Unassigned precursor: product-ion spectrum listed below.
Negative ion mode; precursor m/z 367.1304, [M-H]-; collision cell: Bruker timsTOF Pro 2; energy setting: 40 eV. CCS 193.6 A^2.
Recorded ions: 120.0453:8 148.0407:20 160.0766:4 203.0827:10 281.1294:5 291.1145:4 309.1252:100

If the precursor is [M-H]-, then M = 367.1304 + 1.0073 = 368.1377 Da.
105 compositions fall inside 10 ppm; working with C20H20N2O5 (+1.2 ppm; RDBE 12).
Going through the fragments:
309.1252 C18H17N2O3-, loss of C2H2O2
291.1145 C18H15N2O2-, loss of C2H4O3
281.1294 C17H17N2O2-, loss of C3H2O3
203.0827 C11H11N2O2-, loss of C9H8O3
160.0766 C10H10NO-, loss of C10H9NO4
148.0407 C8H6NO2-, loss of C12H13NO3
120.0453 C7H6NO-, loss of C13H13NO4
Output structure O=C(O)COc1cccc(CNC(=O)c2ccc(N3CCCC3=O)cc2)c1, formula C20H20N2O5.
